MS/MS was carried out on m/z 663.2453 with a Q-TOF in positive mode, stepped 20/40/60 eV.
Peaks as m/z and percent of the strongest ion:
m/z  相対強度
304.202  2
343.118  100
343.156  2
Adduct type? [2M+Na]+
Monoisotopic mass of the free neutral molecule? 320.1285
What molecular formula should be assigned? C15H17FN4O3
Proposed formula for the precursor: C30H34F2N8NaO6+
